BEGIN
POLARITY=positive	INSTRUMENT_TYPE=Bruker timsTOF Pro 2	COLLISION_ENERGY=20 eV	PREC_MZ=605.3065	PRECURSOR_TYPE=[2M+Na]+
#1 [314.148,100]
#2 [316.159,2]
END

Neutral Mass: 291.1583
Formula: C15H21N3O3
Rdbe: 7
